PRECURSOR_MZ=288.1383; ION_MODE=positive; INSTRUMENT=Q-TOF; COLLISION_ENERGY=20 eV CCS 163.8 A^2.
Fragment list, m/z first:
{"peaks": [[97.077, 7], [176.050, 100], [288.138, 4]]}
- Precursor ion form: [M+H]+
- Which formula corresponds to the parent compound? C12H21N3O3S
- Fragment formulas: 176.050 C5H10N3O2S+, 97.077 C5H9N2+
- Molecular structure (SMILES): CCC1(NS(=O)(=O)c2c(C)cnn2C)CCOCC1
